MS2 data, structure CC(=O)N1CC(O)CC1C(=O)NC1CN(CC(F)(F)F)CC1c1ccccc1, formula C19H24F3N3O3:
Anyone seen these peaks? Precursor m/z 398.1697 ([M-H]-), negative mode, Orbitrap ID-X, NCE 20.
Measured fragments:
Product m/z  norm. int.  assignment
129.066  12
171.077  48  C7H11N2O3-
356.159  37  C17H21F3N3O2-
398.169  100  C19H23F3N3O3-
